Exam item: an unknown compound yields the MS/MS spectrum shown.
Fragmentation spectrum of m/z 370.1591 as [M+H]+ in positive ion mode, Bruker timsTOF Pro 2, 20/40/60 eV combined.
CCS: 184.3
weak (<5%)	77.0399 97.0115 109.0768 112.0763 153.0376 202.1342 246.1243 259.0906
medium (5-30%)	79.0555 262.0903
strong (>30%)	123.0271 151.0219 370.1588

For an [M+H]+ ion, the uncharged species has mass 370.1591 - 1.0073 = 369.1518 Da.
A 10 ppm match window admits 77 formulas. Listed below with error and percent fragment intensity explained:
C13H23N9S2 +0.1 ppm, 100%
C20H23N3O2S +2.0 ppm, 100%
C12H19N9O5 +2.5 ppm, 100%
C16H23N3O7 -4.8 ppm, 100%
C20H23N3O2S and C13H23N9S2 tie on the fragments. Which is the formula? C20H23N3O2S (+2.0 ppm, RDBE 11).
Candidate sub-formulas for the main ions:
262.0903 C14H16NO2S+, loss of C6H8N2
151.0219 C8H7OS+, loss of C12H17N3O
123.0271 C7H7S+, loss of C13H17N3O2
109.0768 C6H9N2+, loss of C14H15NO2S
79.0555 C6H7+, loss of C14H17N3O2S
77.0399 C6H5+, loss of C14H19N3O2S
ID: Cc1cccc(NC(=O)C2CCN(C(=O)c3sccc3C3CC3)CC2)n1  FORMULA: C20H23N3O2S
